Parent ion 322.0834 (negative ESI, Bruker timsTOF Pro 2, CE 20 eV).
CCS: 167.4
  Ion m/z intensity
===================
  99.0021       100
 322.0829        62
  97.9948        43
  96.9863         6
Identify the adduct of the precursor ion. [M-H]-
Possible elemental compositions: C15H15F2N3OS (+0.9 ppm), C14H17ClF3NO2 (+2.1 ppm), C17H16ClF2NO (+5.7 ppm), C7H16F3N5O4S (+9.8 ppm); 67 CHNOPSFCl formulas within 10 ppm
Which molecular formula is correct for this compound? C15H15F2N3OS
Rings/DBs: 9
Structural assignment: O=C1C(Sc2ncc[nH]2)CCCN1Cc1ccc(F)cc1F
